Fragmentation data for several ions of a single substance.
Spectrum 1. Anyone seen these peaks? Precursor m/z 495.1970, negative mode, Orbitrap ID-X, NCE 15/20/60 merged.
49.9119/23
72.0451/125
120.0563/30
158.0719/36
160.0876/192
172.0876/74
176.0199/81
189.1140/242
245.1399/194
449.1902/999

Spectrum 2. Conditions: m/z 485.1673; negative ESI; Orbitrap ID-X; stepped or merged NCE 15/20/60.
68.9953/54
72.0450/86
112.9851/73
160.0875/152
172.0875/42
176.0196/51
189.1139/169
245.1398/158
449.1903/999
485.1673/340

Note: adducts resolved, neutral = 450.1988 from 495.1970 as [M+HCOO]-, 450.1979 from 485.1673 as [M+Cl]-.
Q: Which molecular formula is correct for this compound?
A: C21H25F3N6O2
Q: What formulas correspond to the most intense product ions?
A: from the [M+HCOO]- precursor, 449.1902 C21H24F3N6O2-; 245.1399 C13H17N4O-; 189.1140 C10H13N4-; 160.0876 C9H10N3-; 72.0451 C3H6NO-
Q: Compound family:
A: Organoheterocyclic compounds > Pyridopyrimidines
Q: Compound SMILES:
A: CCC(=O)N1CCC(Nc2ncnc3c2CN(c2cnc(OC)c(C(F)(F)F)c2)CC3)C1
Q: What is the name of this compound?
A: Leniolisib
